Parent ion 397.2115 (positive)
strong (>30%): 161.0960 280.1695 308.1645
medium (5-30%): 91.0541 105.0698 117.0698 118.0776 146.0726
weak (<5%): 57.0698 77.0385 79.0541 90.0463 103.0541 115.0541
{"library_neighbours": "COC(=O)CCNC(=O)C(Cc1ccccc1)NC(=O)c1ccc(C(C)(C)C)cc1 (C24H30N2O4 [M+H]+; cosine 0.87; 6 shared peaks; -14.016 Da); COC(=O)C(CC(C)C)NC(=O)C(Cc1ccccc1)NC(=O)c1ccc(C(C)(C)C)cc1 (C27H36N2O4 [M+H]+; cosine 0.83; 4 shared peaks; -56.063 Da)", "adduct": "[M+H]+", "neutral_mass": "396.2049", "formula": "C23H28N2O4", "precursor_ion": "C23H29N2O4+", "fragments": "308.1645 C20H22NO2+; 280.1695 C19H22NO+; 161.0960 C11H13O+", "diagnostic_ions": "91.0541 = benzyl/tropylium, 77.0385 = phenyl, 57.0698 = butyl cation", "smiles": "COC(=O)CNC(=O)C(Cc1ccccc1)NC(=O)c1ccc(C(C)(C)C)cc1", "instrument": "Orbitrap ID-X, MSn scans merged into one pseudo-MS2", "collision_energy": "NCE 15/20/40/60 merged"}
